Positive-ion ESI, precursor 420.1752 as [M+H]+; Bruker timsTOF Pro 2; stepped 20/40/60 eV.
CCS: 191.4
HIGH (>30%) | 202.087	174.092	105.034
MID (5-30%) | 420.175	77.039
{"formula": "C24H25N3O2S", "groups": "amide, benzene ring, pyrrolidine, thiazole", "smiles": "Cc1nc(-c2ccc(CCNC(=O)C3CCCN3C(=O)c3ccccc3)cc2)cs1", "name": "1-benzoyl-N-{2-[4-(2-methyl-1,3-thiazol-4-yl)phenyl]ethyl}pyrrolidine-2-carboxamide"}
